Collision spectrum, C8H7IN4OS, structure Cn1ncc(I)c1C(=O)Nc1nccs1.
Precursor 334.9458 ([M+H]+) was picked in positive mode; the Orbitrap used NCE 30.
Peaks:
- big peaks (> 30 %): 126.9958 [C4H3N2OS+] / 234.9363 [C5H4IN2O+]
- mid-size peaks (5–30 %): 208.9571 [C4H6IN2+] / 316.9352 [C8H6IN4S+] / 334.9456 [C8H8IN4OS+]
- small peaks (≤ 5 %): 109.0394 [C5H5N2O+] / 175.0613 / 208.0413 [C8H8N4OS+]
